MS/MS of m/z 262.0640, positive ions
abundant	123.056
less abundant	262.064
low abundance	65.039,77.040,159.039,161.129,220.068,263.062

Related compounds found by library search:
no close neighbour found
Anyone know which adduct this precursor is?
[M+H-CH3OH]+
Anyone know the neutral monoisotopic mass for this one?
293.0834
Which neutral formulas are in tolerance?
C11H17FNO5P (+0.3 ppm), C8H16ClN7OS (+1.3 ppm), C13H15N3O3S (-1.6 ppm), C13H12F5NO (-3.3 ppm), C9H16F4NO3P (+8.7 ppm); 42 CHNOPSFCl formulas within 10 ppm
Which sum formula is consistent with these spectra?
C13H15N3O3S
Sum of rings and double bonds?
8
Please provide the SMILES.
COC(=O)c1sc(NC(=O)c2cc(C)n(C)n2)cc1C
Instrument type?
Bruker timsTOF Pro 2
Energy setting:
stepped 20/40/60 eV
Collision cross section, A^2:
155.4
